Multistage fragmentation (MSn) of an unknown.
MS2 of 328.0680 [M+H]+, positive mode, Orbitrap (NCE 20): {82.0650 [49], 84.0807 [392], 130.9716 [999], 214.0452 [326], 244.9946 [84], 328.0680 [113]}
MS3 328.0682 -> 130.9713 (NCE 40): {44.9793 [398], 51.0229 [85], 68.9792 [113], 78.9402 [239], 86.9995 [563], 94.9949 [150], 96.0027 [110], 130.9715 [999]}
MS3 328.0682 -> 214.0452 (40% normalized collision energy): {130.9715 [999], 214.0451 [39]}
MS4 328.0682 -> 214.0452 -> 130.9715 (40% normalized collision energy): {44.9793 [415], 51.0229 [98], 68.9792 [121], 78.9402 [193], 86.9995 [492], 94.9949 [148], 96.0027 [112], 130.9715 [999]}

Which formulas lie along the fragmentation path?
C14H16ClFN3OS+ -(C4H3FN2O)-> C10H13ClNS+ -(C5H9N)-> C5H4ClS+
Q: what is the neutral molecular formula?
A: C14H15ClFN3OS
Q: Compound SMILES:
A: Fc1cnc(OC2CCN(Cc3ccc(Cl)s3)CC2)nc1
